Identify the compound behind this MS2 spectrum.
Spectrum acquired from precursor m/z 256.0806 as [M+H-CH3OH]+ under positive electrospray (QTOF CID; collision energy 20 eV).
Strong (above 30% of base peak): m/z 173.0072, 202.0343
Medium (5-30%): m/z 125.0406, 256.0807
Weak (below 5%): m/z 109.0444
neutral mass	287.0991
precursor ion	C12H15FNO2S+
fragments	202.0343 C8H9FNO2S+; 173.0072 C7H6FO2S+
diagnostic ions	109.0444 = fluorobenzyl
formula	C13H18FNO3S
rdbe	5
groups	methoxy, sulfonamide, benzene ring, piperidine, aryl fluoride
smiles	COC1CCN(S(=O)(=O)c2ccc(C)cc2F)CC1
